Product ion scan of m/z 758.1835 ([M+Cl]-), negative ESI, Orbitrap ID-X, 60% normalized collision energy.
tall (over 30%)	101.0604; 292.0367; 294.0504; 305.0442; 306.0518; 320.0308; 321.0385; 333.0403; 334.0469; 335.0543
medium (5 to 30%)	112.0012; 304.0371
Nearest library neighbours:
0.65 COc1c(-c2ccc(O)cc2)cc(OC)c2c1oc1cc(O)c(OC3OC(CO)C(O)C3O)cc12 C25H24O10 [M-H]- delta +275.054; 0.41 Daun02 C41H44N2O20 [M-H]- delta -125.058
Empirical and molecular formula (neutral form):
C34H36F3NO13
Give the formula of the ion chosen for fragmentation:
C34H36ClF3NO13-
What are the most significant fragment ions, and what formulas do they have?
333.0403 C19H9O6-; 112.0012 C2HF3NO-; 101.0604 C5H9O2-
Going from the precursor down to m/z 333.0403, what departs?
C15H27ClF3NO7
Can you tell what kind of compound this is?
Phenylpropanoids and polyketides / Anthracyclines
List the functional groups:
ester, amide, ketone, phenol, alcohol, methoxy, benzene ring
Putative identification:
Valrubicin
SMILES:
CCCCC(=O)OCC(=O)C1(O)Cc2c(O)c3c(c(O)c2C(OC2CC(NC(=O)C(F)(F)F)C(O)C(C)O2)C1)C(=O)c1c(OC)cccc1C3=O
